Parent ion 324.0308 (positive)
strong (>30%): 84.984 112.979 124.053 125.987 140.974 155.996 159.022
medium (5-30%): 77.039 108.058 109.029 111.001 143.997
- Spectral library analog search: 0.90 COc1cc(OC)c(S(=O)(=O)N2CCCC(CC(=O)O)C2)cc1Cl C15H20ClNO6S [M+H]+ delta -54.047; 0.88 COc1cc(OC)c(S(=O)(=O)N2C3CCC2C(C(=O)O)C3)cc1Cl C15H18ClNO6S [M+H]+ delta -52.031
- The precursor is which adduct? [M+H]+
- Formulas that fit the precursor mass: C11H14ClNO6S (+1.5 ppm), C17H6FNO5 (+1.6 ppm), C9H17Cl2FNO4P (-6.5 ppm), C12H9N3O6S (+7.2 ppm), C14H14NO2PS2 (+9.8 ppm); 90 CHNOPSFCl formulas within 10 ppm
- Anyone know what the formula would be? C11H14ClNO6S
- Motif-indicating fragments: 77.039 = phenyl
- Structural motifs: carboxylic acid; methoxy; sulfonamide; benzene ring; aryl chloride
- Proposed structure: COc1cc(OC)c(S(=O)(=O)N(C)CC(=O)O)cc1Cl
- MS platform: Bruker timsTOF Pro 2
- CE: 60 eV
- CCS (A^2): 165.4
